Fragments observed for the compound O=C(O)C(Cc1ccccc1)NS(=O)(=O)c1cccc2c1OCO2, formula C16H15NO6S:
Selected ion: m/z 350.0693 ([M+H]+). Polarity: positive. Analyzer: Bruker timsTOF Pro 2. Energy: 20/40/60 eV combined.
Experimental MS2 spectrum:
low (0-5%) | 77.038 [C6H5+]; 93.033 [C6H5O+]; 149.061 [C9H9O2+]; 168.999; 186.987; 223.075; 306.058; 308.074
mid (5-30%) | 65.038 [C5H5+]; 103.054 [C8H7+]; 118.065 [C8H8N+]; 119.072; 119.077; 120.076
high (30-100%) | 120.082 [C8H10N+]; 121.029 [C7H5O2+]; 184.990 [C7H5O4S+]; 304.064 [C15H14NO4S+]
Collision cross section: 168.6
